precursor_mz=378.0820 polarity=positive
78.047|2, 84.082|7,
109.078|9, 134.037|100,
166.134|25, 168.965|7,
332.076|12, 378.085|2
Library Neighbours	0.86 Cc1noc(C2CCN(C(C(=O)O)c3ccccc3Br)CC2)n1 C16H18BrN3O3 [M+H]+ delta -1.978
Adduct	[M+H]+
Formula	C17H20BrN3O2
Groups	carboxylic acid, tertiary amine, benzene ring, piperidine, pyrazole, aryl bromide
Smiles	Cn1nccc1C1CCN(C(C(=O)O)c2ccccc2Br)CC1
Instrument	Bruker timsTOF Pro 2
Collision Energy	40 eV
Ccs	181.7
